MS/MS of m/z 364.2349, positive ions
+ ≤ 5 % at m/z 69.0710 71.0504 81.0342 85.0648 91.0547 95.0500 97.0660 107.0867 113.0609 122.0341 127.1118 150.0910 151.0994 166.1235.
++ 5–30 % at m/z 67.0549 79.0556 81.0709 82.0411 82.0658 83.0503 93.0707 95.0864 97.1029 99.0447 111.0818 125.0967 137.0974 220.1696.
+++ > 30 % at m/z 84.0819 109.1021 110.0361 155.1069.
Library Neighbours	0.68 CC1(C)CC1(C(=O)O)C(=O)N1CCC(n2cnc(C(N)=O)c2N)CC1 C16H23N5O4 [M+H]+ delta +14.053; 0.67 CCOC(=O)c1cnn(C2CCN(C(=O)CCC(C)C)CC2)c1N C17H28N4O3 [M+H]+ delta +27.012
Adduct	[M+H]+
Candidate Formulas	C18H29N5O3 (+1.6 ppm), C18H37NO2S2 (+2.9 ppm), C13H30ClN9O (+4.0 ppm), C17H33NO7 (+5.3 ppm); 19 CHNOPSFCl formulas within 10 ppm
Formula	C18H29N5O3
Diagnostic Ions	84.0819 = tetrahydropyridinium (piperidine type)
Smiles	CCCC1CC(C(=O)N2CCC(n3cnc(C(N)=O)c3N)CC2)CCO1
Instrument	Bruker timsTOF Pro 2
Collision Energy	60 eV
Ccs	197.0
